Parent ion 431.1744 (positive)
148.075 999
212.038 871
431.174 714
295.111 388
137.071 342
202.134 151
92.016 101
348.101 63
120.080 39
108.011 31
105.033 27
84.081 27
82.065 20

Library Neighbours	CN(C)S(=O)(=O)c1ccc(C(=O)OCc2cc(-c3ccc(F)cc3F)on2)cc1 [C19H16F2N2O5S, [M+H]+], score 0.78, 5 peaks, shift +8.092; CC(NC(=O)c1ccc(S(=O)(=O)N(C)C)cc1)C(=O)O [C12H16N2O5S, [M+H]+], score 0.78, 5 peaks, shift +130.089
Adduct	[M+H]+
Neutral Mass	430.1675
Formula	C21H26N4O4S
Fragments	348.101 C16H18N3O4S+; 295.111 C14H19N2O3S+; 212.038 C9H10NO3S+; 202.134 C12H16N3+; 148.075 C9H10NO+; 137.071 C7H9N2O+; 120.080 C8H10N+; 92.016 C2H6NOS+
Diagnostic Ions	105.033 = benzoyl, 84.081 = tetrahydropyridinium (piperidine type)
Groups	amide; sulfonamide; benzene ring; piperidine
Smiles	CN(C)S(=O)(=O)c1ccc(C(=O)N2CCC(n3nc(C4CC4)ccc3=O)CC2)cc1
Instrument	Orbitrap ID-X
Collision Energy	NCE 20/30/60 merged
